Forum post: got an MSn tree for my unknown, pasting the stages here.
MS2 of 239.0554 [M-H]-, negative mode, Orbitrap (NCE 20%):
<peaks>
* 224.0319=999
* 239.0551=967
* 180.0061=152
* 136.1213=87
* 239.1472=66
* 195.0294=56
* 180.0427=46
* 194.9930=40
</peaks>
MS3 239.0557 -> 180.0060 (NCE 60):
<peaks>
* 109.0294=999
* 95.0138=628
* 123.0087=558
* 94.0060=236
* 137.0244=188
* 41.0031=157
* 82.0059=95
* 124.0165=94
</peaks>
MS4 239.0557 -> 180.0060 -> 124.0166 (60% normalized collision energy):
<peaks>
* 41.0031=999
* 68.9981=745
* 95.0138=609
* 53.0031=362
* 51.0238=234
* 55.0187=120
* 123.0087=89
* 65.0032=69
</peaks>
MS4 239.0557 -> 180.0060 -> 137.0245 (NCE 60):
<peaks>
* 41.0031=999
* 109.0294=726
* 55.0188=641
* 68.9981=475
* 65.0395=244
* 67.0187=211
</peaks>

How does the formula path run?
C11H11O6- -(C3H7O)-> C8H4O5- -(C2O2)-> C6H4O3-
1. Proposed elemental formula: C11H12O6
2. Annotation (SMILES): COc1c(O)cc2c(c1O)C(C(C)O)OC2=O
